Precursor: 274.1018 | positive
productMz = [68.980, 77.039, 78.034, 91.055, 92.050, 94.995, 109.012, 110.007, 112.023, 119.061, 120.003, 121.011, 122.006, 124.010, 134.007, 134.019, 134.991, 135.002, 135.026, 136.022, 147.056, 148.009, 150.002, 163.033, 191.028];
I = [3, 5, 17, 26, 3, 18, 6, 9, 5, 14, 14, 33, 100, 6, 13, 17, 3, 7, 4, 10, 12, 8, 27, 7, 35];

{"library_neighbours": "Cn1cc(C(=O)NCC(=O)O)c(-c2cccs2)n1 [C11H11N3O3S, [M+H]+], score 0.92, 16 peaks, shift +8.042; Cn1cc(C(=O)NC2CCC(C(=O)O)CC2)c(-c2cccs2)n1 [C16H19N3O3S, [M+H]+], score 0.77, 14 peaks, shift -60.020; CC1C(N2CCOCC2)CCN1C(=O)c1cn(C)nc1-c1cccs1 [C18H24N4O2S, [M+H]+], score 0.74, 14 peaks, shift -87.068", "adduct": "[M+H]+", "neutral_mass": "273.0936", "formula": "C14H15N3OS", "fragments": "191.028 C9H7N2OS+, 163.033 C8H7N2S+, 148.009 C7H4N2S+, 147.056 C8H7N2O+, 134.007 C7H4NS+, 92.050 C6H6N+, 78.034 C5H4N+", "smiles": "Cn1cc(C(=O)N2CC3(CC3)C2)c(-c2cccs2)n1", "instrument": "Bruker timsTOF Pro 2", "collision_energy": "60 eV", "ccs": "162.9"}
